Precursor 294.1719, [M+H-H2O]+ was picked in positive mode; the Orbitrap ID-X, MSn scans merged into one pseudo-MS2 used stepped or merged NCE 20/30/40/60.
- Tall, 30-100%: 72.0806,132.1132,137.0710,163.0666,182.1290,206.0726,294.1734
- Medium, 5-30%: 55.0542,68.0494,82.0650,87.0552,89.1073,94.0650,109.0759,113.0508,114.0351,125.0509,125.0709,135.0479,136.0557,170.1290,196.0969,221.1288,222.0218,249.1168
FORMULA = C17H21N5O
PRECURSOR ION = C17H20N5+
SMILES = OC1CC(Cn2cccn2)CC1NCc1cccc2cn[nH]c12
